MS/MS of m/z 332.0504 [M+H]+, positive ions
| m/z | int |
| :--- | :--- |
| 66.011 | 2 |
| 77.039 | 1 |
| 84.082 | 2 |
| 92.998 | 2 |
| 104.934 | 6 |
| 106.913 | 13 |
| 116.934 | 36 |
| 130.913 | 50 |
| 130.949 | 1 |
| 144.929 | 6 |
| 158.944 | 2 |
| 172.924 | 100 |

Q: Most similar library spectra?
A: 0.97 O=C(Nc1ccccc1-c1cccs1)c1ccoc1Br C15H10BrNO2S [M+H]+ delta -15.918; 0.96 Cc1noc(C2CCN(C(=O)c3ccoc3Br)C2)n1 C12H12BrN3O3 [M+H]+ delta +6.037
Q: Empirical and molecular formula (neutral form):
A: C13H18BrNO4
Q: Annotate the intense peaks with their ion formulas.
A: 172.924 C5H2BrO2+; 144.929 C4H2BrO+; 116.934 C3H2Br+
Q: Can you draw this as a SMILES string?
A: COCC1CN(C(=O)c2ccoc2Br)CC(C)(C)O1
Q: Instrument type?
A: Bruker timsTOF Pro 2
Q: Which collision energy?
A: 60 eV
Q: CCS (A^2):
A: 160.2
